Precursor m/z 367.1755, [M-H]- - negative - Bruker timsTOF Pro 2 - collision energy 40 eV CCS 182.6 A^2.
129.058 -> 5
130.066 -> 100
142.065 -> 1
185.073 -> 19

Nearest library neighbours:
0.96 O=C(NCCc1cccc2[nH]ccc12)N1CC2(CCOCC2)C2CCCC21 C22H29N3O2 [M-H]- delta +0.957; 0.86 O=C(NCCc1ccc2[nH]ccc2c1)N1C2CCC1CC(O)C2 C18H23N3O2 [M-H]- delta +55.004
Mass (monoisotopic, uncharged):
368.1824
Which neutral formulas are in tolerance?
C10H25ClF4N8 (+0.3 ppm), C14H29ClN4O5 (+0.3 ppm), C18H23F3N4O (+1.0 ppm), C13H26F2N6O2S (+5.9 ppm); 58 CHNOPSFCl formulas within 10 ppm
What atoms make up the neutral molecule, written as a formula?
C18H23F3N4O
Exercise: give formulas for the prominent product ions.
185.073 C11H9N2O-; 130.066 C9H8N-
Double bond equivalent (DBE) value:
8
Please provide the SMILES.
CC1CN(C(=O)NCCc2cc3ccccc3[nH]2)CCN1CC(F)(F)F
